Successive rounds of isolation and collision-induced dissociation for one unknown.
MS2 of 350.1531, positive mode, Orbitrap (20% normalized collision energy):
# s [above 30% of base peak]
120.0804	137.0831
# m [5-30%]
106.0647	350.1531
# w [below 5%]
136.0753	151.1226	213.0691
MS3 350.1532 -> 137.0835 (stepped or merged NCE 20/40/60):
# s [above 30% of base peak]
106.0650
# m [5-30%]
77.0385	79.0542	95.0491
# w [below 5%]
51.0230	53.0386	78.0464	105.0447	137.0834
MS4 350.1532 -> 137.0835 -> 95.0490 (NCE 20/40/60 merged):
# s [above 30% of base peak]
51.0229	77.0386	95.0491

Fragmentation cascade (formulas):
C17H24N3O3S+ -(C9H13N2O2S)-> C8H11NO+ -(C2H4N)-> C6H7O+
Question: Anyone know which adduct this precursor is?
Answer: [M+H]+
Question: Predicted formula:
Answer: C17H23N3O3S
Question: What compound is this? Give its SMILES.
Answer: Cn1cc(S(=O)(=O)N(CCO)c2ccccc2)c(C2CCCC2)n1
